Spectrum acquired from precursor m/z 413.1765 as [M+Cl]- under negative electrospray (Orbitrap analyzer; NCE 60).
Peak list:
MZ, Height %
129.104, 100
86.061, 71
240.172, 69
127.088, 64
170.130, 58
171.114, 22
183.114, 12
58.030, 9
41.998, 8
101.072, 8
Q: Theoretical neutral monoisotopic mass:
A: 378.2067
Q: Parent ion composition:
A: C19H27ClFN4O3-
Q: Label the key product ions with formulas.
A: 171.114 C8H15N2O2-; 170.130 C8H16N3O-; 129.104 C6H13N2O-; 127.088 C6H11N2O-; 86.061 C4H8NO-
Q: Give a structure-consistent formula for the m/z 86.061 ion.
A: C4H8NO-
Q: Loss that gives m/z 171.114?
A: C11H12ClFN2O
Q: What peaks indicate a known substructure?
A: 41.998 = cyanate
Q: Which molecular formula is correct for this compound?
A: C19H27FN4O3
Q: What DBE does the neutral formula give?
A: 8
Q: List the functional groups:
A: amide, urea, benzene ring, piperidine, aryl fluoride
Q: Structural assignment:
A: CC(C)C(=O)NCCNC(=O)C1CCCN(C(=O)Nc2ccccc2F)C1
